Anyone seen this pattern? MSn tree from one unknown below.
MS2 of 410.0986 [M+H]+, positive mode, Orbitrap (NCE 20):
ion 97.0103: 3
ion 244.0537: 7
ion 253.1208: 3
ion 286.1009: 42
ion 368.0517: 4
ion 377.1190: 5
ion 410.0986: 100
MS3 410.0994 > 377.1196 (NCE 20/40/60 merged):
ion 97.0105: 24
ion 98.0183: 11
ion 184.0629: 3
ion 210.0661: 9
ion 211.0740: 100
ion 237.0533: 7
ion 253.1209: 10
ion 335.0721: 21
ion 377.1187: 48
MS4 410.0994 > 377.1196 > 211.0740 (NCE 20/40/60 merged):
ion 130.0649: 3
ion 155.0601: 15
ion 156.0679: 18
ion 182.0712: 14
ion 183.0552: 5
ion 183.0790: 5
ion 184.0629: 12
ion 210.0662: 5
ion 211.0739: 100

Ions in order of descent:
C21H20N3O2S2+ -(HS)-> C21H19N3O2S+
{"formula": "C21H19N3O2S2", "smiles": "CC(C)N1C(=O)c2cccnc2Sc2cc(NC(=O)Cc3ccsc3)ccc21"}
